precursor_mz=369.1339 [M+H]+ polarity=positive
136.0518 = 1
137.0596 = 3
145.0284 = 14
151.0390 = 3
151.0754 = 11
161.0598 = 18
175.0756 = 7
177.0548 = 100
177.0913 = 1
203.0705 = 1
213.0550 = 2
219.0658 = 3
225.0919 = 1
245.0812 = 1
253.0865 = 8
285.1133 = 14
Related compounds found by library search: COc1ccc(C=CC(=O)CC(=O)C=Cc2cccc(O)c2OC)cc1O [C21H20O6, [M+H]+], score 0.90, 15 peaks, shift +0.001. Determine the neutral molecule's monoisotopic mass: 368.1260. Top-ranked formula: C21H20O6. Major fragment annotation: 177.0548 C10H9O3+; 161.0598 C10H9O2+; 145.0284 C9H5O2+. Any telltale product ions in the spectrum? 177.0548 = feruloyl acylium. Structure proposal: COc1cc(C=CC(=O)CC(=O)C=Cc2ccc(O)c(OC)c2)ccc1O. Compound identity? curcumin. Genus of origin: Curcuma. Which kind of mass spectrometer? Orbitrap ID-X. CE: 30% (normalized).
